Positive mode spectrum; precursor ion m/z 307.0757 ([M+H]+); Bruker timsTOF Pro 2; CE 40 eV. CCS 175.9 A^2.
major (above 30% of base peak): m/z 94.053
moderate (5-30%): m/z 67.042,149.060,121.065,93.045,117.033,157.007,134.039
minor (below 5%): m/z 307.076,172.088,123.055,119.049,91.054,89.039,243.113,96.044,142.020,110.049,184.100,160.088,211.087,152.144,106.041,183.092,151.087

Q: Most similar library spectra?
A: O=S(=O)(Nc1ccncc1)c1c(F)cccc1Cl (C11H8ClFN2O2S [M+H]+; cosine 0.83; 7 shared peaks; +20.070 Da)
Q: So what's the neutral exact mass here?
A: 306.0674
Q: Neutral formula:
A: C14H14N2O4S
Q: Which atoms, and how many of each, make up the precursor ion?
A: C14H15N2O4S+
Q: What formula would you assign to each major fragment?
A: 149.060 C9H9O2+; 121.065 C8H9O+; 117.033 C8H5O+; 94.053 C5H6N2+; 93.045 C5H5N2+
Q: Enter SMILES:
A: COC(=O)c1ccc(S(=O)(=O)Nc2ccncc2)c(C)c1
